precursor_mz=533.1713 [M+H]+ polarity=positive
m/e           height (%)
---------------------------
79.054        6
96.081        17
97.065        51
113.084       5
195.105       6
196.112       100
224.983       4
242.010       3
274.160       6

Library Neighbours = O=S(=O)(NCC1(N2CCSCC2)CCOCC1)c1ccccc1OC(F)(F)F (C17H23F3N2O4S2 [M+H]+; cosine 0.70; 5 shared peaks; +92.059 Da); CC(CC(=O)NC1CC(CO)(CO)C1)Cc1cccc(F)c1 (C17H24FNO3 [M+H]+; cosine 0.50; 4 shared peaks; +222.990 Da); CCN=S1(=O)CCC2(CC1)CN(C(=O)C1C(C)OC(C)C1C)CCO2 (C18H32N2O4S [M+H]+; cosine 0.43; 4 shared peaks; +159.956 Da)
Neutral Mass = 532.1644
Formula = C27H27F3N2O4S
Precursor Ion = C27H28F3N2O4S+
Fragments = 196.112 C14H14N+; 97.065 C6H9O+; 96.081 C6H10N+
Smiles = O=S(=O)(NC1CCCC(N2c3ccccc3CCc3ccccc32)C1O)c1ccc(OC(F)(F)F)cc1
Name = SMAP-2
Instrument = Orbitrap ID-X
Collision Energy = NCE 30
